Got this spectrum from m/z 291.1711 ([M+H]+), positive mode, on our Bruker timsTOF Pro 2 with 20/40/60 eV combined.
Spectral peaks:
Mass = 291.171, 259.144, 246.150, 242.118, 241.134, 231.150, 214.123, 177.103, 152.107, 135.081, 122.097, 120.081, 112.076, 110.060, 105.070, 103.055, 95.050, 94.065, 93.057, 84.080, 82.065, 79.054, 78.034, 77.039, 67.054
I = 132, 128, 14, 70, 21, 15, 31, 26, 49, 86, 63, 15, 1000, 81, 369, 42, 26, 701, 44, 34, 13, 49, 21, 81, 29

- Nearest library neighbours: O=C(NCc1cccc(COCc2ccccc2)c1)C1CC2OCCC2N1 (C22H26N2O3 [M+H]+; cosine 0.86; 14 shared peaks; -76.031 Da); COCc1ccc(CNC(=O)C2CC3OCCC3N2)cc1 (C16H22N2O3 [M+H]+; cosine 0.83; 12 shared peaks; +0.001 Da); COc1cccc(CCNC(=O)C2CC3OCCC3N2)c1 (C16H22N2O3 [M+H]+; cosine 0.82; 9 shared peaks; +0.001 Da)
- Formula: C16H22N2O3
- Write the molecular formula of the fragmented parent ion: C16H23N2O3+
- Annotate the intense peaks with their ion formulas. 259.144 C15H19N2O2+, 242.118 C15H16NO2+, 135.081 C9H11O+, 112.076 C6H10NO+, 110.060 C6H8NO+, 105.070 C8H9+, 94.065 C6H8N+, 77.039 C6H5+
- Losses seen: CH4O (methanol) to 259.144
- Resolved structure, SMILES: c1c(CNC(=O)C2CC3OCCC3N2)cccc1COC
